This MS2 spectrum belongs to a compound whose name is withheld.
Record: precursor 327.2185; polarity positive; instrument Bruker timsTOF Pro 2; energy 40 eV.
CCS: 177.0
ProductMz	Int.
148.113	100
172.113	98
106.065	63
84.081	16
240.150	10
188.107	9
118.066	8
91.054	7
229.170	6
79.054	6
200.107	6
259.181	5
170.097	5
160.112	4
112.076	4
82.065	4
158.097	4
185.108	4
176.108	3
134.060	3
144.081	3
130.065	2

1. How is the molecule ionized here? [M+H]+
2. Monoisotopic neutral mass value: 326.2107
3. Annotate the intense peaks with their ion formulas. 172.113 C12H14N+, 148.113 C10H14N+, 106.065 C7H8N+
4. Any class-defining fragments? 91.054 = benzyl/tropylium
5. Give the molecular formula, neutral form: C19H26N4O
6. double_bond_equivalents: 9
7. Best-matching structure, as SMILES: CC(C)NC(=O)C(c1ccccc1)N1CCCC1Cn1cccn1
